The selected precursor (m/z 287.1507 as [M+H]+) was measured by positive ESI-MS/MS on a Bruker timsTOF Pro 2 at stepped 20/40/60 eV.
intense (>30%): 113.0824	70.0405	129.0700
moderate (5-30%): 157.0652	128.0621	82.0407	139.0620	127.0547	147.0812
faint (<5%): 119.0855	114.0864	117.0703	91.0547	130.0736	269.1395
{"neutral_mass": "286.1430", "fragments": "129.0700 C10H9+, 113.0824 C4H9N4+, 70.0405 C2H4N3+", "diagnostic_ions": "91.0547 = benzyl/tropylium", "formula": "C15H18N4O2", "smiles": "CN(Cc1nnc[nH]1)C(=O)C1(O)CCc2ccccc2C1", "name": "2-hydroxy-N-methyl-N-[(4H-1,2,4-triazol-3-yl)methyl]-1,2,3,4-tetrahydronaphthalene-2-carboxamide"}
